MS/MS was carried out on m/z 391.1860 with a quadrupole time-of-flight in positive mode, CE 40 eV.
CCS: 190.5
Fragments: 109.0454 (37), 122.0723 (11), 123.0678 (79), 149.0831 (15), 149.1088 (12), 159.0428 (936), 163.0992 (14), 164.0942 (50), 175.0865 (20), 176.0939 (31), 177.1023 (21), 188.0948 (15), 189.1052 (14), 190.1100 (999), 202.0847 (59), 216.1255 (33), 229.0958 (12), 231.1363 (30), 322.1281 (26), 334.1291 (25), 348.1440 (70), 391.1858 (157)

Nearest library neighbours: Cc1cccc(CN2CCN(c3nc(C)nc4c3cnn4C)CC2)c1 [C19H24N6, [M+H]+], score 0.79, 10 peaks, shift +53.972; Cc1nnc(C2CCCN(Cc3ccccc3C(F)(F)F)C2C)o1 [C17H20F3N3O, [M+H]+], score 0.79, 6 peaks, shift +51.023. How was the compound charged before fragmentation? [M+H]+. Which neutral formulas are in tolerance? C12H30N4O8S (+0.7 ppm), C19H21F3N6 (+1.9 ppm), C14H32Cl2N4O4 (-3.4 ppm), C14H28F2N2O8 (-6.8 ppm); 108 CHNOPSFCl formulas within 10 ppm. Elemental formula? C19H21F3N6. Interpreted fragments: 348.1440 C17H17F3N5+; 202.0847 C10H11F3N+; 190.1100 C9H12N5+; 164.0942 C7H10N5+; 159.0428 C8H6F3+. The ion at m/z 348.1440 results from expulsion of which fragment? C2H5N. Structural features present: tertiary amine, benzene ring, piperazine, pyrimidine, trifluoromethyl. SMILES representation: CCc1cc(N2CCN(Cc3cccc(C(F)(F)F)c3)CC2)n2ncnc2n1.
